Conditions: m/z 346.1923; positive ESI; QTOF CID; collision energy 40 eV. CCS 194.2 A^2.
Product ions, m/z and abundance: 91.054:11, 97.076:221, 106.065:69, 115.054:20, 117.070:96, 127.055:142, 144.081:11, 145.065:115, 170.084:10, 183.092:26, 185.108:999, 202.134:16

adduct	[M+H]+
precursor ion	C22H24N3O+
fragments	185.108 C12H13N2+, 145.065 C10H9O+, 127.055 C10H7+, 117.070 C9H9+, 97.076 C5H9N2+
formula	C22H23N3O
rdbe	13
groups	amide, benzene ring, imidazole
smiles	Cn1ccnc1CC(NC(=O)C1CC1c1ccccc1)c1ccccc1
name	N-[2-(1-methyl-1H-imidazol-2-yl)-1-phenylethyl]-2-phenylcyclopropane-1-carboxamide
